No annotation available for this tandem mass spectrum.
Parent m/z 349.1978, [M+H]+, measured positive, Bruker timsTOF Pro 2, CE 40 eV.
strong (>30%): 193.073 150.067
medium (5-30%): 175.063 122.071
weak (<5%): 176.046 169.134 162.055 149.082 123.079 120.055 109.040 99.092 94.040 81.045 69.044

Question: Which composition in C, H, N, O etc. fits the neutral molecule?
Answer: C16H24N6O3
Question: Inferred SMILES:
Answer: CC(C)C(=O)N1CCN(Cc2nc3c(c(=O)[nH]c(=O)n3C)n2C)CC1
Question: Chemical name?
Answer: 3,7-dimethyl-8-{[4-(2-methylpropanoyl)piperazin-1-yl]methyl}-2,3,6,7-tetrahydro-1H-purine-2,6-dione
